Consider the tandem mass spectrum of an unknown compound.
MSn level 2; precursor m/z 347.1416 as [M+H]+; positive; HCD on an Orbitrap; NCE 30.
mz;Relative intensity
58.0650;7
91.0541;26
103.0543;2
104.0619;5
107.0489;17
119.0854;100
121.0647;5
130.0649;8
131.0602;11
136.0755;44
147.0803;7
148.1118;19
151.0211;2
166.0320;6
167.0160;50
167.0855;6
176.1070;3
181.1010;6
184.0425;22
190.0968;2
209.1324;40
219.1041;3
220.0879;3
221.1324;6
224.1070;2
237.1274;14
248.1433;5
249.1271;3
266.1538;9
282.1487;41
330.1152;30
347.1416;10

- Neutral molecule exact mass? 346.1351
- Which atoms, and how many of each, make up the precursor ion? C18H23N2O3S+
- Major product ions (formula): 167.0160 C8H7O2S+; 136.0755 C8H10NO+; 119.0854 C9H11+
- Deduce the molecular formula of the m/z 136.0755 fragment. C8H10NO+
- Assign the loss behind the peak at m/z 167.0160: C10H16N2O
- Hallmark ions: 91.0541 = benzyl/tropylium
- Identify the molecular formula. C18H22N2O3S
- how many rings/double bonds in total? 9
- Detected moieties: amide, sulfonamide, benzene ring
- Top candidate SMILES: CCC(C(=O)NCCc1ccc(S(N)(=O)=O)cc1)c1ccccc1
- Record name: 2-phenyl-N-[2-(4-sulfamoylphenyl)ethyl]butanamide
